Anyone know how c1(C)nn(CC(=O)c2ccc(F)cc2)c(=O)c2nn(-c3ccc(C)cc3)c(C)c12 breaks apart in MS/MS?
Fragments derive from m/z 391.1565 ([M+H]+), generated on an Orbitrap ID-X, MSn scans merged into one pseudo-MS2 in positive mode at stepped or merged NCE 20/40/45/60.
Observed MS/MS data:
strong (>30%): 240.1132 255.1240 [C14H15N4O+] 391.1563 [C22H20FN4O2+]
medium (5-30%): 91.0541 [C7H7+] 109.0447 [C7H6F+] 132.0807 212.1183 267.1241 [C15H15N4O+]
